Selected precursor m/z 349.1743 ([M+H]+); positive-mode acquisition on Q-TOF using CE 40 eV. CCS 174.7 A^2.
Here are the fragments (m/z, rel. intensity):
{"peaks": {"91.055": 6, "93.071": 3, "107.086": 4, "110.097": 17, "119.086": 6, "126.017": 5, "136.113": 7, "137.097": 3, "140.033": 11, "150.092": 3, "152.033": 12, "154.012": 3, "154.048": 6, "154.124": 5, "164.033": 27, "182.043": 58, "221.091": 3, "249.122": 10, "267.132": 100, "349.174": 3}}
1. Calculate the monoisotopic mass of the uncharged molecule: 348.1661
2. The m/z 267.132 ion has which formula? C11H18F3N2O2+
3. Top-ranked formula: C16H23F3N2O3
4. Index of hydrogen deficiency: 5
5. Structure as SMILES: O=C(CC1CC1)N1CCC(C2OCCC2NC(=O)C(F)(F)F)CC1
